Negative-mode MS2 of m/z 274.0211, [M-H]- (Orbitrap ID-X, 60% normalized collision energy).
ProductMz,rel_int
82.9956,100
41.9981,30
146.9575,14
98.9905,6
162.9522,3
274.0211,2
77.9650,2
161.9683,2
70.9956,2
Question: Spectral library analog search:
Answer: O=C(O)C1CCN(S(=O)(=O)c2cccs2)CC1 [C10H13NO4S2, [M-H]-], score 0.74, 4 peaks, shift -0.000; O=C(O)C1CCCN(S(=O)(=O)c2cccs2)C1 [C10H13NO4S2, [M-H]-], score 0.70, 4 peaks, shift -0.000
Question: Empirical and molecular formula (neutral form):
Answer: C10H13NO4S2
Question: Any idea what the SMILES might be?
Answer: CC1(C(=O)NS(=O)(=O)c2cccs2)CCOC1
